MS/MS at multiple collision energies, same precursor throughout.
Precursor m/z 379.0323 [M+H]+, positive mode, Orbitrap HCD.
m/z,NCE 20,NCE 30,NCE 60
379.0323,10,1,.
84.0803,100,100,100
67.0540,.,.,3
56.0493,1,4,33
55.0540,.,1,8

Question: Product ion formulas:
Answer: 84.0803 C5H10N+, 56.0493 C3H6N+
Question: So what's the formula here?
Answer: C13H19BrN2O4S
Question: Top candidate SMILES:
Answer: COc1cc(S(=O)(=O)NC2CCCNC2)c(OC)cc1Br
